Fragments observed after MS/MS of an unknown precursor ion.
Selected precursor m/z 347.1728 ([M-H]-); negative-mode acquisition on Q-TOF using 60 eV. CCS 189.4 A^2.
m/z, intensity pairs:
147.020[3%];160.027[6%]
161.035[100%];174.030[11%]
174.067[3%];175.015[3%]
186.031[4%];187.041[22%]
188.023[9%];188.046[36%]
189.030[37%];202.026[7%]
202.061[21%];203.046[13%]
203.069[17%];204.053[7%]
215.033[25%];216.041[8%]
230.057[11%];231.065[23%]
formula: C17H24N4O4
smiles: CCNC(=O)CN(CC)Cc1nc2cc(OC)c(OC)cc2c(=O)[nH]1
